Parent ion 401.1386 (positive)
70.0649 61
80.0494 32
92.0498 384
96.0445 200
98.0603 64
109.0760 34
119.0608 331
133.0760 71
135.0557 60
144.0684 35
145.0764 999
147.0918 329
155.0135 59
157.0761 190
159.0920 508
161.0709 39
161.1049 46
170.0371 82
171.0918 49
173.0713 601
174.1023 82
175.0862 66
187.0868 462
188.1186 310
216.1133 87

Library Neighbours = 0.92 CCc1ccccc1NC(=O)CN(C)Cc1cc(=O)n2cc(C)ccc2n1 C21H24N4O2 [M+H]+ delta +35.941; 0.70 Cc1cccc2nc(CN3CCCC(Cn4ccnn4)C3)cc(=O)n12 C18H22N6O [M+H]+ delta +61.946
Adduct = [M+H]+
Formula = C20H21ClN4O3
Precursor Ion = C20H22ClN4O3+
Fragments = 187.0868 C11H11N2O+; 173.0713 C10H9N2O+; 159.0920 C10H11N2+; 145.0764 C9H9N2+; 92.0498 C6H6N+
Rdbe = 12
Smiles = COc1ccc(Cl)cc1NC(=O)CN(C)Cc1cc(=O)n2cccc(C)c2n1
Instrument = Bruker timsTOF Pro 2
Collision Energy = 60 eV
Ccs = 196.7
